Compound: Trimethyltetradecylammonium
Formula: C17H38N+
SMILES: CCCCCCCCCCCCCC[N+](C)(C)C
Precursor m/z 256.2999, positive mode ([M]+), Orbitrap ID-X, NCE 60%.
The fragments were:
60.0806 999
57.0698 303
44.0494 163
43.0542 137
41.0385 115
58.0650 104
45.0572 54
71.0853 49
